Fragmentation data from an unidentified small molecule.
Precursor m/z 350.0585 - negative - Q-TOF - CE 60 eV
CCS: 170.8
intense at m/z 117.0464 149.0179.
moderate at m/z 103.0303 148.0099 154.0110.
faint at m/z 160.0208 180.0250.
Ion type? [M-H]-. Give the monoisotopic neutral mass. 351.0653. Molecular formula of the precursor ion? C16H11F3N3OS-. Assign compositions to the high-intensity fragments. 149.0179 C7H5N2S-; 148.0099 C7H4N2S-; 117.0464 C7H5N2-. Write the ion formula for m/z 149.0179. C7H5N2S-. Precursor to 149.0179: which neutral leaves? C9H6F3NO. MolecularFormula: C16H12F3N3OS. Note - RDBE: 11. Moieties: amide, thioether, benzene ring, pyridine, imidazole, aryl fluoride. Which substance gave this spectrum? 2-{imidazo[1,5-a]pyridin-3-ylsulfanyl}-N-(2,3,4-trifluorophenyl)propanamide. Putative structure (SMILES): c1(NC(=O)C(C)Sc2ncc3ccccn23)ccc(F)c(F)c1F.
